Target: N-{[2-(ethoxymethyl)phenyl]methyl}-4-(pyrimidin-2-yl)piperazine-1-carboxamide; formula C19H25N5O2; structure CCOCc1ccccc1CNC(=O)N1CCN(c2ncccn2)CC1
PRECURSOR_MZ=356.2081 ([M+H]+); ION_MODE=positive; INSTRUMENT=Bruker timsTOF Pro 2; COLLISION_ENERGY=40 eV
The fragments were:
149.083|100% C7H9N4+;
191.093|90% C9H11N4O+;
122.072|72% C6H8N3+;
148.088|66% C8H10N3+;
146.061|59% C9H8NO+;
105.071|26% C8H9+;
165.114|16% C8H13N4+;
163.098|9% C8H11N4+;
118.065|8% C8H8N+;
119.050|7% C8H7O+;
91.055|7% C7H7+;
96.056|7% C4H6N3+;
133.064|5% C9H9O+;
95.061|4% C5H7N2+;
80.049|3% C5H6N+;
162.090|3%
